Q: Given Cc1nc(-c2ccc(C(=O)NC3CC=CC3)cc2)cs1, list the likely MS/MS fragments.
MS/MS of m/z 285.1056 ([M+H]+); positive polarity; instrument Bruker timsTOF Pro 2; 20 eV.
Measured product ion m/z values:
m/z 67.0543 intensiteit 21 C5H7+
m/z 176.0535 intensiteit 170 C10H10NS+
m/z 202.0325 intensiteit 338 C11H8NOS+
m/z 219.0594 intensiteit 796 C11H11N2OS+
m/z 285.1062 intensiteit 999 C16H17N2OS+
Ion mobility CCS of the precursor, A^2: 172.3
